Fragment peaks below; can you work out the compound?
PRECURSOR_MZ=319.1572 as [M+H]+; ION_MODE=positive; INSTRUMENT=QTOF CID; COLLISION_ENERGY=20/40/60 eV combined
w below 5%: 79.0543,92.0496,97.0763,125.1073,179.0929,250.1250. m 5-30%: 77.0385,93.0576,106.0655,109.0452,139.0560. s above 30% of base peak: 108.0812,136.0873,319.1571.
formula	C16H19FN4O2
name	2-(5-fluoro-2-methoxyphenyl)-N-(1-methyl-4,5,6,7-tetrahydro-1H-1,2,3-benzotriazol-6-yl)acetamide
smiles	COc1ccc(F)cc1CC(=O)NC1CCc2nnn(C)c2C1
